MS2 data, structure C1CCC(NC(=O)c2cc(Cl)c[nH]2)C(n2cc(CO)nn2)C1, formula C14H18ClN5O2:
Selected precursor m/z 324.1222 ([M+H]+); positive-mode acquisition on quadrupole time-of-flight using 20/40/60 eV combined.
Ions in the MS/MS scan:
strong (>30%): 98.0967
medium (5-30%): 81.0700 134.0967 151.1235 197.1401 235.1000
weak (<5%): 79.0544 127.9900 225.0792 278.1055 324.1220
